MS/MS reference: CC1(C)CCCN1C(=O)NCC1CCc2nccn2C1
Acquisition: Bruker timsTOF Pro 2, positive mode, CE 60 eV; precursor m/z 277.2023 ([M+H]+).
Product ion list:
81.045 19 C4H5N2+
82.053 16 C4H6N2+
95.061 8 C5H7N2+
106.053 5 C6H6N2+
107.061 12 C6H7N2+
119.061 14 C7H7N2+
120.069 7 C7H8N2+
121.077 100 C7H9N2+
122.084 29 C7H10N2+
133.077 7 C8H9N2+
135.092 16 C8H11N2+
178.098 85 C9H12N3O+
